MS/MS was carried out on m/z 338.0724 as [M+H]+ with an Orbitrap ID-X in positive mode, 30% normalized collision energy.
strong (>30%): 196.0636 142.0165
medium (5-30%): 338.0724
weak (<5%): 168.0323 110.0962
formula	C15H16ClN3O2S
precursor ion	C15H17ClN3O2S+
fragments	196.0636 C9H11ClN3+; 168.0323 C7H7ClN3+; 142.0165 C5H5ClN3+
smiles	O=S(=O)(c1ccccc1)C1CCN(c2ncc(Cl)cn2)CC1
name	2-[4-(Benzenesulfonyl)piperidin-1-yl]-5-chloropyrimidine
